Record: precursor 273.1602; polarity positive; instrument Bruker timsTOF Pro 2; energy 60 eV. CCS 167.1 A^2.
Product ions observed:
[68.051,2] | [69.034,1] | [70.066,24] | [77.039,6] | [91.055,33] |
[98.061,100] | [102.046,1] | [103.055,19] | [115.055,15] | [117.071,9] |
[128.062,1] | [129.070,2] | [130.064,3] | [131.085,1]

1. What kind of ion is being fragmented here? [M+H]+
2. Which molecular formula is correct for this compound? C16H20N2O2
3. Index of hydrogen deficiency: 8
4. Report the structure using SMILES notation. CN1CC(NC(=O)C2(c3ccccc3)CCC2)CC1=O
